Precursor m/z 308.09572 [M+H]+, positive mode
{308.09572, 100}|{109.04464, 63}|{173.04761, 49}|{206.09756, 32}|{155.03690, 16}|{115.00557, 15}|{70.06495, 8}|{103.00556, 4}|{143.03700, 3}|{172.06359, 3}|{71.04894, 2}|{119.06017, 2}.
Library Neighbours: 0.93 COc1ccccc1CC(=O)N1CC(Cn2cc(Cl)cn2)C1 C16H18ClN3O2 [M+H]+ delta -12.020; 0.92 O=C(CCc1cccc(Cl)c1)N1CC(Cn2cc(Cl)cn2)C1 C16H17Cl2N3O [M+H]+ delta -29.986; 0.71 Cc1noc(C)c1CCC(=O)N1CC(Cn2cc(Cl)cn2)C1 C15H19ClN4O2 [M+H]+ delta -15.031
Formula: C15H15ClFN3O
Smiles: C1(Cn2cc(Cl)cn2)CN(C(=O)Cc2ccc(F)cc2)C1
Instrument: Orbitrap ID-X
Collision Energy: NCE 20/30/60 merged
